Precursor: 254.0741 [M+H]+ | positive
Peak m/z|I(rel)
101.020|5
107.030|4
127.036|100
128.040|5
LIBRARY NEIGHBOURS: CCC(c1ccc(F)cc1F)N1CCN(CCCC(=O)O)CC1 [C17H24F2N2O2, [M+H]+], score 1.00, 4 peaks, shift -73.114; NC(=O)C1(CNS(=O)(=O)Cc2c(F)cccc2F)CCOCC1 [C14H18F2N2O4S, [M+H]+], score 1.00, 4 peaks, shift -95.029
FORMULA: C11H9F2N3O2
PRECURSOR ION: C11H10F2N3O2+
FRAGMENTS: 127.036 C7H5F2+; 107.030 C7H4F+
RDBE: 8
SMILES: Cc1c(C(=O)O)nnn1Cc1ccc(F)cc1F
INSTRUMENT: Bruker timsTOF Pro 2
COLLISION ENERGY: 40 eV
CCS: 150.0
